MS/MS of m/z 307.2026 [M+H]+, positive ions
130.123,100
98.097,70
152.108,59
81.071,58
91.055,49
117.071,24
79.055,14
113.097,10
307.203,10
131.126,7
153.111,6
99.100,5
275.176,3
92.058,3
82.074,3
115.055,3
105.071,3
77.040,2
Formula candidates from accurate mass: C10H26N8OS (+1.0 ppm), C17H26N2O3 (+3.2 ppm), C11H27N6O2P (+6.6 ppm); 15 CHNOPSFCl formulas within 10 ppm
Formula: C17H26N2O3
Neutral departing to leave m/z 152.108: C8H13NO2
In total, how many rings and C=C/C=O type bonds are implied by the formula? 6
Enter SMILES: COC1CCCCC1NC(=O)NC(CO)Cc1ccccc1
Instrument: Bruker timsTOF Pro 2
Energy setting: 20/40/60 eV combined
Collision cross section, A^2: 170.8
